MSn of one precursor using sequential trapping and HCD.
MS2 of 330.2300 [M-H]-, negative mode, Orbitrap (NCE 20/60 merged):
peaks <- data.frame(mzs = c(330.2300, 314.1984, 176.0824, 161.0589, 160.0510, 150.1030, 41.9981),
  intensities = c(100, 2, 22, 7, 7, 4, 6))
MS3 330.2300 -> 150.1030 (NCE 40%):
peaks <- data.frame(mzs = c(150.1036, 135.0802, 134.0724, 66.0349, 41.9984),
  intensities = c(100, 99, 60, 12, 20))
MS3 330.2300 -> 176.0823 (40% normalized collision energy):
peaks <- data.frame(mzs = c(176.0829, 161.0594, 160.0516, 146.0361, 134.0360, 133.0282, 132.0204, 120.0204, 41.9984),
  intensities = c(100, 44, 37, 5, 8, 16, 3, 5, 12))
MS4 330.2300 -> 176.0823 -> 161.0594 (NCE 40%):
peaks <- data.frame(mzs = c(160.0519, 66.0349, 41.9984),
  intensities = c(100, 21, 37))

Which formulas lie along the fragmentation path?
C18H28N5O- -(C10H16N2O)-> C8H12N3-
C18H28N5O- -(C9H18N2)-> C9H10N3O- -(CH3)-> C8H7N3O-
Question: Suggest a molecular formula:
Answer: C18H29N5O
Question: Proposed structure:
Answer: CC(C)(C)c1ncc(NC(=O)N2CCCC(N3CCCC3)C2)cn1
